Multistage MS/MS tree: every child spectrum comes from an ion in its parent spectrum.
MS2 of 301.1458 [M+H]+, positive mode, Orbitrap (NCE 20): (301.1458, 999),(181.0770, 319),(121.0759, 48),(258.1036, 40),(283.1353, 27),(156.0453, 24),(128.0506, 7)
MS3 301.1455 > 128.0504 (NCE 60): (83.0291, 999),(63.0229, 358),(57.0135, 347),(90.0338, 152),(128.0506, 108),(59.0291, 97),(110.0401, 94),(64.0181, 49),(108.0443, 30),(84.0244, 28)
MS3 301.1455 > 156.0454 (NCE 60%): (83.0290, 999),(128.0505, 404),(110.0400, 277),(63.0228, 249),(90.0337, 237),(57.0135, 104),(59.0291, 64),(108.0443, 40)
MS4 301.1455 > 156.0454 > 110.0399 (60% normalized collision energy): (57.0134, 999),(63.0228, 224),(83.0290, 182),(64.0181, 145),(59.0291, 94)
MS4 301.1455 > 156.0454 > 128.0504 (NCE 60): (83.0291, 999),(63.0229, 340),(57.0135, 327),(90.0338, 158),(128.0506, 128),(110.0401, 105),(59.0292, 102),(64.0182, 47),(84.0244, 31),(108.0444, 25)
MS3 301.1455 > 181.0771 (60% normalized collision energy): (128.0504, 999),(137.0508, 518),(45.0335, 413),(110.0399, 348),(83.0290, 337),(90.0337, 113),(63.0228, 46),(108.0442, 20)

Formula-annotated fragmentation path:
C16H18FN4O+ -(C6H12FN3)-> C10H6NO+ -(CO)-> C9H6N+
C16H18FN4O+ -(C7H8N2)-> C9H10FN2O+
Deduce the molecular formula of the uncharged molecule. C16H17FN4O
2D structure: Cc1nc(C(=O)N2CCN(c3ccccn3)CC2)ccc1F
